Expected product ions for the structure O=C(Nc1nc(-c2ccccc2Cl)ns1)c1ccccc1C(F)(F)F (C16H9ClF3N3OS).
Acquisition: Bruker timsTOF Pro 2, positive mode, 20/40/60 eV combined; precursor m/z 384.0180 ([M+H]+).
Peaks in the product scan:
large, above 30% of base peak: 384.0190 [C16H10ClF3N3OS+], 173.0219 [C8H4F3O+], 145.0266 [C7H4F3+]
medium, 5-30%: 364.0128 [C16H9ClF2N3OS+], 207.0029
small, below 5%: 344.0063 [C16H8ClFN3OS+], 179.0081
